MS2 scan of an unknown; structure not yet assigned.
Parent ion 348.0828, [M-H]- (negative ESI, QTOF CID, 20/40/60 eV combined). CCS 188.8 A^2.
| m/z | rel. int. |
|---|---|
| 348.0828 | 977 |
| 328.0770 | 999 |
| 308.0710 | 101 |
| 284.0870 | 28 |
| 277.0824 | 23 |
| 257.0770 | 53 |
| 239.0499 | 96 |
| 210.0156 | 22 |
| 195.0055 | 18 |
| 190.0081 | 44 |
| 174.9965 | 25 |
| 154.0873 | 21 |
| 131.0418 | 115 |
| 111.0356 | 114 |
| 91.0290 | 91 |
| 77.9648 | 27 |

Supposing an [M-H]- ion, M works out to 348.0828 + 1.0073 = 349.0901 Da.
Formula: C13H17F2N3O4S, -2.0 ppm, RDBE 6 (one of 99 candidates at 10 ppm).
Fragment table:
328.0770 C13H15FN3O4S-, loss of hydrogen fluoride (FH)
308.0710 C13H14N3O4S-, loss of F2H2
131.0418 C5H5F2N2-, loss of C8H11NO4S
111.0356 C5H4FN2-, loss of C8H12FNO4S
91.0290 C5H3N2-, loss of C8H13F2NO4S
Best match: 6-{[1-(2,2-difluoroethyl)-1H-pyrazol-4-yl]sulfonyl}-6-azaspiro[2.5]octane-1-carboxylic acid (C13H17F2N3O4S), SMILES O=C(O)C1CC12CCN(S(=O)(=O)c1cnn(CC(F)F)c1)CC2
